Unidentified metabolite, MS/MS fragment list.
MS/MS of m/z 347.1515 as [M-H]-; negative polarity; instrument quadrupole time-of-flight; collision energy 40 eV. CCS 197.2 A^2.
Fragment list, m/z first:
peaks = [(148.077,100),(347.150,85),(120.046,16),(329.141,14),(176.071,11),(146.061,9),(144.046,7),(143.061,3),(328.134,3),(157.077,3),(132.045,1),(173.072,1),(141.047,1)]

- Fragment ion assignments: 329.141 C20H17N4O-, 148.077 C9H10NO-, 120.046 C7H6NO-
- Formula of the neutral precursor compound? C20H20N4O2
- Structural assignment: O=C(NCc1ccc(-n2cccn2)cc1)c1cc2c([nH]c1=O)CCCC2
